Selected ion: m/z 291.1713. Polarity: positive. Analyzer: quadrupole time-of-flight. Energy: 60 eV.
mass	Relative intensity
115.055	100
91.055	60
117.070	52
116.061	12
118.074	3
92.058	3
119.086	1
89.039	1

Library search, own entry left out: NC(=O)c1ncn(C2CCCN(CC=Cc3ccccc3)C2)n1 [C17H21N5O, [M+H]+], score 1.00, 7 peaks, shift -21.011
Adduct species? [M+H]+
Chemical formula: C16H22N2O3
The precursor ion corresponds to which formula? C16H23N2O3+
Formula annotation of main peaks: 117.070 C9H9+, 115.055 C9H7+, 91.055 C7H7+
Which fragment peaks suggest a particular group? 91.055 = benzyl/tropylium
Structure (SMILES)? CC1CN(Cc2cccc3c2CCOC3)CC(C(N)=O)O1
